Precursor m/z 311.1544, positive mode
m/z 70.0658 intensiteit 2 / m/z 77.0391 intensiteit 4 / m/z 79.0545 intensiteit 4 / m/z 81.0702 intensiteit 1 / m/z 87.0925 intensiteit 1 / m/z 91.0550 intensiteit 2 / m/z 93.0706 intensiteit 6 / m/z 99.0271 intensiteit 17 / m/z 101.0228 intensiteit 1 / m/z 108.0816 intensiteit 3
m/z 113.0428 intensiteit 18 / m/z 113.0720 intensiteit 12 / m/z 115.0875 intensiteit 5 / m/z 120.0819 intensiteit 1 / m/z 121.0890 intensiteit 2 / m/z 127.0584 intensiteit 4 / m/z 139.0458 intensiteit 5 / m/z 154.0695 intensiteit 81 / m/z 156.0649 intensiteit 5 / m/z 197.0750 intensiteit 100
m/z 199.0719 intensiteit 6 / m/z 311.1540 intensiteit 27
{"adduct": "[M+H]+", "candidate_formulas": "C14H28ClO3P (+2.1 ppm), C14H22N4O2S (+2.5 ppm), C18H24ClFO (-9.2 ppm); 29 CHNOPSFCl formulas within 10 ppm", "formula": "C14H22N4O2S", "groups": "lactam; urea; piperazine; thiazole", "smiles": "N1C(=O)CN(C(=O)NCc2nc(C(C)(C)C)cs2)CC1C", "instrument": "Bruker timsTOF Pro 2", "collision_energy": "stepped 20/40/60 eV", "ccs": "177.3"}
